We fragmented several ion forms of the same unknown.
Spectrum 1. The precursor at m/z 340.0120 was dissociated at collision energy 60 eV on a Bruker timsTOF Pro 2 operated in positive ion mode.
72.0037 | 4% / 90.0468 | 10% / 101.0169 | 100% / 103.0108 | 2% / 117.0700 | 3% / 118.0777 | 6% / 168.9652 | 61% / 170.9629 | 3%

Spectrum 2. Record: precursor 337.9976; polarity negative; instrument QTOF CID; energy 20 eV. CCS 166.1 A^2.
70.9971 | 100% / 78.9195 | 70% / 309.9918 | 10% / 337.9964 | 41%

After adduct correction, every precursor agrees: 339.0047 from 340.0120 as [M+H]+, 339.0049 from 337.9976 as [M-H]-.
{"formula": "C13H14BrN3OS", "fragments": "from the [M-H]- precursor, 78.9195 Br-", "smiles": "Cc1nnsc1C(=O)NC(C)(C)c1ccccc1Br"}
